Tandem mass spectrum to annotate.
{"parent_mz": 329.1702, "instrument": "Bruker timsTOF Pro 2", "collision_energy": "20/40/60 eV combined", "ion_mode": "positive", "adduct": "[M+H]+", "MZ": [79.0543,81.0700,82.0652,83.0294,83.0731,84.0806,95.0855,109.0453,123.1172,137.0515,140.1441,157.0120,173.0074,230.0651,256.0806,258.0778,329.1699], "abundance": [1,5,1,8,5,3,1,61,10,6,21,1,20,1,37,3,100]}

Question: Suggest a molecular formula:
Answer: C16H25FN2O2S
Question: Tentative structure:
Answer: Cc1cc(S(=O)(=O)NC2CC(C)(C)NC(C)(C)C2)ccc1F
